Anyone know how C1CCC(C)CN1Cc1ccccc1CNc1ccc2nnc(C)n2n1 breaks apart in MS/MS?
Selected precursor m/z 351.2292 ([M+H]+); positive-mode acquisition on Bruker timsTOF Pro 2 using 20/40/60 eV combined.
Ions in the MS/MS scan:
mass | Relative intensity
----- | -----
77.0386 | 36
79.0541 | 33
91.0544 | 76
98.0968 | 31
103.0545 | 36
105.0702 | 551
117.0580 | 42
118.0655 | 107
135.0670 | 132
156.0813 | 40
160.0626 | 34
202.1598 | 475
242.1658 | 30
252.1245 | 224
351.2298 | 1000
